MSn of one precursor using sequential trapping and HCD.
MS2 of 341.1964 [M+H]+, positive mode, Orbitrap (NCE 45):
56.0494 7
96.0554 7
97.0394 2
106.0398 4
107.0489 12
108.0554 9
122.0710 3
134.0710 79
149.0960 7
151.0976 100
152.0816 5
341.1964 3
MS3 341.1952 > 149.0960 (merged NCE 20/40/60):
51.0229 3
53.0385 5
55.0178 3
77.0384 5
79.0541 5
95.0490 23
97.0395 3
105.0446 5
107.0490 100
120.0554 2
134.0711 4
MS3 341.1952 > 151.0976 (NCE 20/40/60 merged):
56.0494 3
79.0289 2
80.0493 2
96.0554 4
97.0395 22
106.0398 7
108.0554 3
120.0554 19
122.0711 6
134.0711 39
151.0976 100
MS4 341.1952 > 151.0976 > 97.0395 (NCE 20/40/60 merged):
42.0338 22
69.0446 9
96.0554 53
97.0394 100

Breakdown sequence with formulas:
C19H25N4O2+ -(C9H12N4O)-> C10H13O+
C19H25N4O2+ -(C12H14O2)-> C7H11N4+
What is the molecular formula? C19H24N4O2. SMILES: CCCOc1ccc(CCC(=O)N2CC(Nc3ncccn3)C2)cc1.
